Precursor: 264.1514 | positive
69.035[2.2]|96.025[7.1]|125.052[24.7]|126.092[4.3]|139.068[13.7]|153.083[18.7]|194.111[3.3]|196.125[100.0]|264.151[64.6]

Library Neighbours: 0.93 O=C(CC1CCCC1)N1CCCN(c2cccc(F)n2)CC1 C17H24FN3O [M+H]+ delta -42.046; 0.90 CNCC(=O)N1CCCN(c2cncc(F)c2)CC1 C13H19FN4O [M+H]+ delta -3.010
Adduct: [M+H]+
Candidate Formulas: C11H19F2N3O2 (-1.6 ppm), C14H18FN3O (+2.8 ppm), C12H23FNO2P (-3.5 ppm), C14H21N3S (-5.7 ppm), C17H17N3 (+7.1 ppm); 10 CHNOPSFCl formulas within 10 ppm
Formula: C14H18FN3O
Fragments: 196.125 C10H15FN3+, 194.111 C10H13FN3+, 153.083 C8H10FN2+, 139.068 C7H8FN2+, 126.092 C7H12NO+, 125.052 C6H6FN2+, 96.025 C5H3FN+
Smiles: N1(c2cccc(F)n2)CCCN(C(=O)C2CC2)CC1
Instrument: Bruker timsTOF Pro 2
Collision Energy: 20/40/60 eV combined
Ccs: 151.3
